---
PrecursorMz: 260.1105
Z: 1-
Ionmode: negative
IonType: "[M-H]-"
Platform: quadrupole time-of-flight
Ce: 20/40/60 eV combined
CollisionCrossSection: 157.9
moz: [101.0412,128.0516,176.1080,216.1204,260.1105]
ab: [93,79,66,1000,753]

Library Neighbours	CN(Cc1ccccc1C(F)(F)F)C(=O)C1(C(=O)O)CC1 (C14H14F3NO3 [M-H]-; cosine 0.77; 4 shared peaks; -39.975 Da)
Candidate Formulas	C12H17F2NO3 (+0.5 ppm), C9H18F3NO4 (-3.9 ppm), C12H20FNO2S (-8.0 ppm), C10H14F3N5 (-9.0 ppm); 13 CHNOPSFCl formulas within 10 ppm
Formula	C12H17F2NO3
Smiles	O=C(O)C1CCCN(C(=O)C2(C(F)F)CCC2)C1
